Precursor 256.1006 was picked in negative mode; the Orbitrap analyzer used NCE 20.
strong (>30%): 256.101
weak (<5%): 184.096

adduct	[M-H]-
formula	C13H12FN5
